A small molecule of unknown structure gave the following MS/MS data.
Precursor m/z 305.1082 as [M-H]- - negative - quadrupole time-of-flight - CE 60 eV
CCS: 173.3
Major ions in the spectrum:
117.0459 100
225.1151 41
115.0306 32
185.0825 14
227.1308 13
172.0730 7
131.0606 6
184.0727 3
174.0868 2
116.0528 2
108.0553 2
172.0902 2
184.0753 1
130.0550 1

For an [M-H]- ion, the uncharged species has mass 305.1082 + 1.0073 = 306.1155 Da.
Candidate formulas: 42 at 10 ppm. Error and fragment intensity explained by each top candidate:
C14H18N4O2S +1.4 ppm, 99%
C11H19FN4O3S -2.3 ppm, 94%
C9H13F3N8O -3.2 ppm, 93%
C12H20FN2O4P +3.3 ppm, 98%
C16H19ClN2O2 +6.4 ppm, 93%
The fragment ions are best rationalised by C14H18N4O2S (delta +1.4 ppm, RDBE 8).
Annotated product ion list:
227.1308 C13H15N4-, loss of CH2O2S
225.1151 C13H13N4-, loss of CH4O2S
185.0825 C10H9N4-, loss of C4H8O2S
172.0730 C9H8N4-, loss of C5H9O2S
117.0459 C7H5N2-, loss of C7H12N2O2S
Candidate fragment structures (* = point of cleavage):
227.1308 *Nc1cccc(-c2nnc3n2CCCCC3)c1
225.1151 *Nc1cccc(-c2nnc3n2CCCCC3)c1
Identity: N-(3-{5H,6H,7H,8H,9H-[1,2,4]triazolo[4,3-a]azepin-3-yl}phenyl)methanesulfonamide, C14H18N4O2S, structure CS(=O)(=O)Nc1cccc(-c2nnc3n2CCCCC3)c1.
